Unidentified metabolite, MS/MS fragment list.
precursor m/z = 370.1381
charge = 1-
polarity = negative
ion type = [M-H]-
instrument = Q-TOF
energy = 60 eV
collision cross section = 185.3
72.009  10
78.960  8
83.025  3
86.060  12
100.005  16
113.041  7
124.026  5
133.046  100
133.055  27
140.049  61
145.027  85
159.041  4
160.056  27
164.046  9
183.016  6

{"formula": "C17H20F3N3O3", "smiles": "O=C(NCC(=O)N1CCOCC1)NC1CC1c1ccccc1C(F)(F)F"}
